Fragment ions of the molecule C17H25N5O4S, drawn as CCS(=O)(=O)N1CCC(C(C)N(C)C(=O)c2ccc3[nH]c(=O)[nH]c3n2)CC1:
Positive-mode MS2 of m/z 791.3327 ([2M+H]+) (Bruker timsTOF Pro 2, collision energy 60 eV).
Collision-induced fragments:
[112.113 <7%> [C7H14N+] 122.027 <7%> [C3H8NO2S+] 136.044 <4%> [C4H10NO2S+] 162.030 <19%> [C7H4N3O2+] 204.106 <100%> [C9H18NO2S+] 235.147 <4%> [C10H23N2O2S+]]
CCS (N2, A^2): 258.5
